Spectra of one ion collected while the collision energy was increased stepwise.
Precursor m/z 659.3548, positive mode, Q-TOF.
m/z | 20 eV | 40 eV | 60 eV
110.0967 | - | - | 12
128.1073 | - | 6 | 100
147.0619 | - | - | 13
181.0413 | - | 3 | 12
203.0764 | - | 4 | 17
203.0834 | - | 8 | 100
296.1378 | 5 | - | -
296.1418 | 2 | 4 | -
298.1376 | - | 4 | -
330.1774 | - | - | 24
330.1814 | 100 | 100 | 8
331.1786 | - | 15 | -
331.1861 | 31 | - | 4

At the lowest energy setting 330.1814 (C18H24N3O3+) is the base peak; at the highest, 203.0834 (C11H11N2O2+) is.
Adduct	[2M+H]+
Fragments	330.1814 C18H24N3O3+; 203.0834 C11H11N2O2+; 128.1073 C7H14NO+; 110.0967 C7H12N+
Formula	C18H23N3O3
Smiles	O=C(CCCc1ccc2[nH]c(=O)[nH]c2c1)N1CC(C2CCOC2)C1
